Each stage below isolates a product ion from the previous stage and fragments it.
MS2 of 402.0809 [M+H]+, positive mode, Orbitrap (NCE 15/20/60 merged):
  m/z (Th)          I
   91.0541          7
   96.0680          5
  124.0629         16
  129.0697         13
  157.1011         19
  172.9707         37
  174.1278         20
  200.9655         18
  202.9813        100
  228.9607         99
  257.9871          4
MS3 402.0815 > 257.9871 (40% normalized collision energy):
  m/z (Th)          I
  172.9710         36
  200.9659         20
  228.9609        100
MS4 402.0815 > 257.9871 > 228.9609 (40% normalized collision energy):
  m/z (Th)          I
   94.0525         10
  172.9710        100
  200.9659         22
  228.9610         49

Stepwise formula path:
C19H21BrN3O2+ -(C11H12)-> C8H9BrN3O2+ -(CH3N)-> C7H6BrN2O2+
Formula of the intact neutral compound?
C19H20BrN3O2
Candidate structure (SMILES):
Cn1cc(Br)cc(NC(=O)N2CC3(CCC3)C2c2ccccc2)c1=O
